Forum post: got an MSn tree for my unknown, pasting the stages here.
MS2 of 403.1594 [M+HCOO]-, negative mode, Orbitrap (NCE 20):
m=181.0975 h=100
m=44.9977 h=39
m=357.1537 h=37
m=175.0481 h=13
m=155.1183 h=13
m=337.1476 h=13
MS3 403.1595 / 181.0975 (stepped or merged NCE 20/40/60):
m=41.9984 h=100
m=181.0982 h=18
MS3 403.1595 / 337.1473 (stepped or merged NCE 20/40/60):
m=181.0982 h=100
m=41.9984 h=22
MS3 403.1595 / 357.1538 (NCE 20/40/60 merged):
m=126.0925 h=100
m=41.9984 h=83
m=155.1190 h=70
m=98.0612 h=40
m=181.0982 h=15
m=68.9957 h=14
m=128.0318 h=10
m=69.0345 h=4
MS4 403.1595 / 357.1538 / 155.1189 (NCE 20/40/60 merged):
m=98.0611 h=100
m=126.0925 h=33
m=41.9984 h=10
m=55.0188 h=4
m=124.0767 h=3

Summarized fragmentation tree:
C17H22F3N4O4-, minus C8H9F3N2O2 gives C9H13N2O2-
C17H22F3N4O4-, minus CH3FO2 gives C16H19F2N4O2-
C17H22F3N4O4-, minus CH2O2 gives C16H20F3N4O2-, minus C8H5F3N2O gives C8H15N2O-
Question: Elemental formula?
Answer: C16H21F3N4O2
Question: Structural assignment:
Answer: C(NC(=O)NCc1cnccc1C(F)(F)F)C1(C(=O)NCC)CCC1
